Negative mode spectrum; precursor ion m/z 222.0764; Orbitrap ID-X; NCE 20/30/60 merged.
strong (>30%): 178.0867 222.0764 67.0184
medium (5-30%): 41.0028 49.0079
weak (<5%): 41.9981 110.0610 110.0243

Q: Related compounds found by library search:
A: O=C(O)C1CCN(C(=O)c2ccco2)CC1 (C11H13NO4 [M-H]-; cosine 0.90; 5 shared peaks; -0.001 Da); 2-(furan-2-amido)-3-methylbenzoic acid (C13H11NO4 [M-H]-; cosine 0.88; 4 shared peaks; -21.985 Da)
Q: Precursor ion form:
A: [M-H]-
Q: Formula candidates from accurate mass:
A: C6H14ClN5O2 (+0.3 ppm), C12H14FNS (+2.6 ppm), C11H13NO4 (-3.5 ppm); 4 CHNOPSFCl formulas within 5 ppm
Q: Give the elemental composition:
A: C11H13NO4
Q: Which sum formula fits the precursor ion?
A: C11H12NO4-
Q: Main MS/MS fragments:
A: 178.0867 C10H12NO2-, 67.0184 C4H3O-, 41.0028 C2HO-
Q: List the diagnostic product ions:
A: 41.9981 = cyanate
Q: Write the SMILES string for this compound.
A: O=C(O)C1CCCN(C(=O)c2ccco2)C1
Q: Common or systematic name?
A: 1-(furan-2-carbonyl)piperidine-3-carboxylic Acid
